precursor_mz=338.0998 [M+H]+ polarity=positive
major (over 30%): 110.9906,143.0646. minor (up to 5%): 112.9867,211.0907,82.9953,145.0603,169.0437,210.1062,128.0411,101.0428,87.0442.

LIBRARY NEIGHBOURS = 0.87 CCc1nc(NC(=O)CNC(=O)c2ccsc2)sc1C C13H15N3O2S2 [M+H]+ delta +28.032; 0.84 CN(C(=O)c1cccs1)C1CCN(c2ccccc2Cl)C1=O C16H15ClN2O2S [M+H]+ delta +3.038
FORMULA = C15H19N3O2S2
RDBE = 8
GROUPS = amide, thiophene, thiazole
SMILES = CCc1nc(NC(=O)CCCNC(=O)c2ccsc2)sc1C
NAME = N-(4-ethyl-5-methyl-1,3-thiazol-2-yl)-4-[(thiophen-3-yl)formamido]butanamide
INSTRUMENT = Bruker timsTOF Pro 2
COLLISION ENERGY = 40 eV
CCS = 180.2
